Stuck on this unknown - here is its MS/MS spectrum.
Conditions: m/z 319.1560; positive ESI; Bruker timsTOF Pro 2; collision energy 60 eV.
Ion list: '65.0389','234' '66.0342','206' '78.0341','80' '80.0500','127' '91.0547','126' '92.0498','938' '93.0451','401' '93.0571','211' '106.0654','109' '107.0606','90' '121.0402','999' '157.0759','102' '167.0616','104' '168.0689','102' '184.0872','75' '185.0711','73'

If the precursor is [M+H]+, then M = 319.1560 - 1.0073 = 318.1487 Da.
Got 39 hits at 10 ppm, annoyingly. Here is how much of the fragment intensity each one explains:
C16H19FN4O2 -1.5 ppm, 100%
C19H18N4O +2.1 ppm, 100%
C17H23N2O2P -3.1 ppm, 100%
Equal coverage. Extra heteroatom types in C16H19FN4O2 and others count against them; C19H18N4O stands (+2.1 ppm, RDBE 13).
Proposed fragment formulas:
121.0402 C6H5N2O+, loss of C13H14N2
93.0571 C6H7N+, loss of C13H12N3O
93.0451 C5H5N2+, loss of C14H14N2O
92.0498 C6H6N+, loss of C13H13N3O
80.0500 C5H6N+, loss of C14H13N3O
Structure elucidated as Cc1ccc(NC(=O)c2ccc(NCc3ccccn3)nc2)cc1; its formula is C19H18N4O.
